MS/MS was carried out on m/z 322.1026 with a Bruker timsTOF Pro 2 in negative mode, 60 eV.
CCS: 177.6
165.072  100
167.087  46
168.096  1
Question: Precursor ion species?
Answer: [M-H]-
Question: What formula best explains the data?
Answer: C18H17N3OS
Question: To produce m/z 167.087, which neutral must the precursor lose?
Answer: C5H5N3OS
Question: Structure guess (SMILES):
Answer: n1ncc(C(=O)NC(C)C(c2ccccc2)c2ccccc2)s1
